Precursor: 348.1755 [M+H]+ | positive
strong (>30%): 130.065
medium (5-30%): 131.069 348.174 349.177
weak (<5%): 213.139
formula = C18H25N3O2S
fragments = 213.139 C14H17N2+; 130.065 C9H8N+
smiles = O=S1(=O)CCN(C2CCN(Cc3cccc4[nH]ccc34)CC2)CC1
name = 4-{1-[(1H-indol-4-yl)methyl]piperidin-4-yl}-1lambda6-thiomorpholine-1,1-dione
instrument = Bruker timsTOF Pro 2
collision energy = 20 eV
